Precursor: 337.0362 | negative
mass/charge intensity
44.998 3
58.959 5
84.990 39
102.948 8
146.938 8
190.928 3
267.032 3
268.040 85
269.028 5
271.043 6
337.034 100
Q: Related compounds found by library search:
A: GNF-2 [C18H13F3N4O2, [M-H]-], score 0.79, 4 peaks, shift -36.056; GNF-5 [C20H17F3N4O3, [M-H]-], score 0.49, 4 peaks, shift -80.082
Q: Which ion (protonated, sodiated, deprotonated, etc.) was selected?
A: [M-H]-
Q: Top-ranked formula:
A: C16H10ClF3N2O
Q: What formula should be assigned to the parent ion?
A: C16H9ClF3N2O-
Q: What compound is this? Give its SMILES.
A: FC(F)(F)Oc1ccc(Nc2ccc3cccc(Cl)c3n2)cc1
Q: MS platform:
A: Orbitrap ID-X, MSn scans merged into one pseudo-MS2
Q: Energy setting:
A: NCE 20/40/45/60 merged
